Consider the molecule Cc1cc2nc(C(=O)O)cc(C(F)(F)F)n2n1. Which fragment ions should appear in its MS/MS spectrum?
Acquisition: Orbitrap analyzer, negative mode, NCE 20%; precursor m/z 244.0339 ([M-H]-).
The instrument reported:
m/z	相対強度
106.0407	100.0
159.0170	13.0
200.0434	92.6
244.0331	7.7
